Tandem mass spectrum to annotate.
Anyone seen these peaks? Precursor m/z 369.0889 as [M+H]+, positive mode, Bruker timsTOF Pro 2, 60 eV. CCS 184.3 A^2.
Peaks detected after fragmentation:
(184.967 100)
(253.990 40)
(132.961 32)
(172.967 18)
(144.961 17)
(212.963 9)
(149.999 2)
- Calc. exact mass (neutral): 368.0807
- Give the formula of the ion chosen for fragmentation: C16H19Cl2N4O2+
- Fragmentation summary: 253.990 C10H6Cl2N3O+, 144.961 C6H3Cl2+
- Give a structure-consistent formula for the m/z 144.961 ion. C6H3Cl2+
- Name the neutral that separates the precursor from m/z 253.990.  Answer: C6H13NO
- Identify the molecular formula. C16H18Cl2N4O2
- Rings/DBs: 9
- Notes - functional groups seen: amide; benzene ring; aryl chloride
- Any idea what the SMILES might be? CCC1(NC(=O)c2nc(C)n(-c3c(Cl)cccc3Cl)n2)CCOC1
- Compound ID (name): 1-(2,6-dichlorophenyl)-N-(3-ethyloxolan-3-yl)-5-methyl-1H-1,2,4-triazole-3-carboxamide
